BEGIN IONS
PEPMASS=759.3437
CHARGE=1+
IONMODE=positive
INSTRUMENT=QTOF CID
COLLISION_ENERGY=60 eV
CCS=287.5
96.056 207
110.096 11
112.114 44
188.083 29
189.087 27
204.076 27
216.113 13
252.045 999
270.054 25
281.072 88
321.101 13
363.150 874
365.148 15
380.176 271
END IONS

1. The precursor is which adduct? [2M+H]+
2. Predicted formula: C17H25N5O3S
3. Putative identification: 1-(1-{4-[(1-methyl-1H-1,2,4-triazol-5-yl)methoxy]benzenesulfonyl}piperidin-2-yl)ethan-1-amine
4. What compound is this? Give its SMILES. CC(N)C1CCCCN1S(=O)(=O)c1ccc(OCc2ncnn2C)cc1
